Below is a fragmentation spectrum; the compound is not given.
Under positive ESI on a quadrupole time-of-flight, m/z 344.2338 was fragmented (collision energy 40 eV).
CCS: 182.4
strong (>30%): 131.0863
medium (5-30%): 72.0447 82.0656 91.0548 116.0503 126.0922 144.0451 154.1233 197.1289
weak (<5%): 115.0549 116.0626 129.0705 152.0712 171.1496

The [M+H]+ assignment implies a neutral mass of 344.2338 - 1.0073 = 343.2265 Da.
Candidate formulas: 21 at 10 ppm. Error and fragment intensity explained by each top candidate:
C13H29N9S -0.4 ppm, 61%
C20H29N3O2 +1.6 ppm, 100%
C13H26FN9O +6.1 ppm, 85%
C16H25N9 +9.4 ppm, 66%
Assigned: C20H29N3O2; ppm error +1.6; rings + double bonds 8.
Peak-by-peak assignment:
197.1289 C10H17N2O2+, loss of C10H13N
154.1233 C9H16NO+, loss of C11H14N2O
144.0451 C9H6NO+, loss of C11H24N2O
131.0863 C10H11+, loss of C10H19N3O2
126.0922 C7H12NO+, loss of C13H18N2O
91.0548 C7H7+, loss of C13H23N3O2; benzyl/tropylium
72.0447 C3H6NO+, loss of C17H24N2O
Interpreted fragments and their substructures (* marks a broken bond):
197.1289 *C(=O)N1CCC(CC(=O)N(C)C)CC1
154.1233 *CCC(CC*)CC(=O)N(C)C
131.0863 *Cc1ccc2c(c1)CCC2
72.0447 *C(=O)N(C)C
Formula C20H29N3O2 - structure CN(C)C(=O)CC1CCN(C(=O)NCc2ccc3c(c2)CCC3)CC1.
